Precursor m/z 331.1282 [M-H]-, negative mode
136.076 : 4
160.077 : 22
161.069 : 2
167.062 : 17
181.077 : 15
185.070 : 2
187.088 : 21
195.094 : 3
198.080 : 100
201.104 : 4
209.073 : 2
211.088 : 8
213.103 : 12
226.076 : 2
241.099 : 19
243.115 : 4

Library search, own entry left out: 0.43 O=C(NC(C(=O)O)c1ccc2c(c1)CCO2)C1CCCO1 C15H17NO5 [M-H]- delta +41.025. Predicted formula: C15H19F3N2O3. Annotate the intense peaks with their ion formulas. 198.080 C12H10N2O-; 187.088 C11H11N2O-; 160.077 C10H10NO-. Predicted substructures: amide, methoxy, tertiary amine, benzene ring, morpholine, trifluoromethyl. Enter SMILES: c1c(COC)cccc1NC(=O)C1COCCN1CC(F)(F)F. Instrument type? Bruker timsTOF Pro 2. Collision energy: 40 eV. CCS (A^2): 176.7.
